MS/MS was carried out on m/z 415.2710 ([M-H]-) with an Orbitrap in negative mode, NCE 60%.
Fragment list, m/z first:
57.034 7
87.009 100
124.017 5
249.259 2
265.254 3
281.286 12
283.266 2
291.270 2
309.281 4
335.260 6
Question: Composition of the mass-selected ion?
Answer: C22H39O7-
Question: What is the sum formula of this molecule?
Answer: C22H40O7
Question: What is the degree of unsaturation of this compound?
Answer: 3
Question: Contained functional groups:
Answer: carboxylic acid; alcohol; long alkyl chain
Question: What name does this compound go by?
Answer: Agaric acid
Question: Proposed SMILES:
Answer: CCCCCCCCCCCCCCCCC(C(=O)O)C(O)(CC(=O)O)C(=O)O
Question: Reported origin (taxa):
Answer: Ischnoderma benzoinum
